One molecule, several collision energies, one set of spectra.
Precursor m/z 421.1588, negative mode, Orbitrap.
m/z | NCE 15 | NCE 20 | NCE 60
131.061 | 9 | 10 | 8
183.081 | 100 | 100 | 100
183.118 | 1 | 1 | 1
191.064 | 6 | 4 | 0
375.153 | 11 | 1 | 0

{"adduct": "[M+HCOO]-", "fragments": "375.153 C23H23N2OS-", "formula": "C23H24N2OS", "smiles": "Cc1ccccc1NC(S)=NCCOc1ccccc1Cc1ccccc1"}
